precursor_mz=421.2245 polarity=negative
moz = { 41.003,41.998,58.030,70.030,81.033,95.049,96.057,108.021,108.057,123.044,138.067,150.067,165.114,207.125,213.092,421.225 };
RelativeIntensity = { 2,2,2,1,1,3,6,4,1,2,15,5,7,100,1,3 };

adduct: [M-H]-
formula: C24H30N4O3
fragments: 207.125 C10H15N4O-, 165.114 C8H13N4-, 150.067 C7H8N3O-, 138.067 C6H8N3O-, 108.021 C4H2N3O-, 96.057 C4H6N3-
groups: amide; benzene ring; piperidine; furan; pyrazole
smiles: C1CCN(C(=O)Cc2coc3cc(C)c(C(C)C)cc23)CC1c1[nH]ncc1NC(C)=O
instrument: Orbitrap ID-X, MSn scans merged into one pseudo-MS2
collision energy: stepped or merged NCE 20/30/40/60
